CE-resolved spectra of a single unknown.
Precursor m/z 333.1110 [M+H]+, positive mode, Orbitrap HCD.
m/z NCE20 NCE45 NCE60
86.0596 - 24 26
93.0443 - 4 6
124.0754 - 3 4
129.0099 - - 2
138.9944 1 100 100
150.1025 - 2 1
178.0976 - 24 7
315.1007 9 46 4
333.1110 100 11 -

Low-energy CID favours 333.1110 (C16H18ClN4O2+), whereas high-energy CID favours 138.9944 (C7H4ClO+).
Q: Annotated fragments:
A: 315.1007 C16H16ClN4O+; 178.0976 C9H12N3O+; 138.9944 C7H4ClO+; 86.0596 C4H8NO+
Q: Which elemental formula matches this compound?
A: C16H17ClN4O2
Q: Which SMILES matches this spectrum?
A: O=C(NCc1nccc(N2CCOCC2)n1)c1ccccc1Cl
